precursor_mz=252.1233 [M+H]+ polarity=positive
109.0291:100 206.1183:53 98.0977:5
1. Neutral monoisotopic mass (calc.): 251.1158
2. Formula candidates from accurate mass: C13H17NO4 (+1.1 ppm), C14H13N5 (-4.3 ppm), C7H18N5O3P (+5.2 ppm); 9 CHNOPSFCl formulas within 10 ppm
3. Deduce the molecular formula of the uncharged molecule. C13H17NO4
4. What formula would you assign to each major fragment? 206.1183 C12H16NO2+; 109.0291 C6H5O2+; 98.0977 C6H12N+
5. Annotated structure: Cc1ccc(C(=O)NC2(C(=O)O)CCCCC2)o1
6. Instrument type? Bruker timsTOF Pro 2
7. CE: 20/40/60 eV combined
8. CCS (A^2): 152.9
